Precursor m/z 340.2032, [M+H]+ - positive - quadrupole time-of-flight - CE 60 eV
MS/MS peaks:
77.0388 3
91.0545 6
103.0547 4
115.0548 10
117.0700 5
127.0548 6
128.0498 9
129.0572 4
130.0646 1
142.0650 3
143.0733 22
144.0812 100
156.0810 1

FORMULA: C20H25N3O2
SMILES: Cc1cn(CC(=O)N2CCCC(C(=O)NC3CC3)C2)c2ccccc12
